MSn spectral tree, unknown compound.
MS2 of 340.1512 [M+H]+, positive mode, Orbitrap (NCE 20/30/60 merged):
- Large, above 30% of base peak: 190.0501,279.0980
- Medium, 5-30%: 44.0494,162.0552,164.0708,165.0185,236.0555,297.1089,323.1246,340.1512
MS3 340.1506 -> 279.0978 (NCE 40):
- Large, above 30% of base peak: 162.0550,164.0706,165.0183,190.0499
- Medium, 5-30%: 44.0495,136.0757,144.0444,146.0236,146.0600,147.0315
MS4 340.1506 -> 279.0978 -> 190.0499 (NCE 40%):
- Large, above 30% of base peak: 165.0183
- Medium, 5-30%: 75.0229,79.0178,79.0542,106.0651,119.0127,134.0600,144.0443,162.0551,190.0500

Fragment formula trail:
C15H22N3O6+ -(C2H7NO)-> C13H15N2O5+ -(C3H7NO2)-> C10H8NO3+
{"formula": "C15H21N3O6", "smiles": "O=C(NCCO)c1cc(C(=O)NCCO)cc(C(=O)NCCO)c1", "name": "LM 22A4"}
